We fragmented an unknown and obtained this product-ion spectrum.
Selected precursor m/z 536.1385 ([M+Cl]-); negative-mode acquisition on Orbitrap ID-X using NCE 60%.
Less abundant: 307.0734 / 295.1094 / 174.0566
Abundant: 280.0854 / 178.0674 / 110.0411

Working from [M+Cl]-: M = 536.1385 - 34.9694 = 501.1691 Da.
formula_candidates=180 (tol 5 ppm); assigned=C28H24FN3O5; error=-1.8 ppm; rdbe=18
Going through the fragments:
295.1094 C17H15N2O3-, loss of C11H9ClFNO2
178.0674 C10H9FNO-, loss of C18H15ClN2O4
110.0411 C6H5FN-, loss of C22H19ClN2O5
Product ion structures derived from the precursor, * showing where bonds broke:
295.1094 *Nc1ccc(Oc2ccnc3cc(OC)c(OC)cc23)cc1
178.0674 *C1(C(=O)Nc2ccc(F)cc2)CC1
110.0411 *Nc1ccc(F)cc1
The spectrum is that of Cabozantinib, C28H24FN3O5, SMILES c1cc(Oc2ccnc3cc(OC)c(OC)cc23)ccc1NC(=O)C1(C(=O)Nc2ccc(F)cc2)CC1.
Assign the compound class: Organooxygen compounds / Ethers
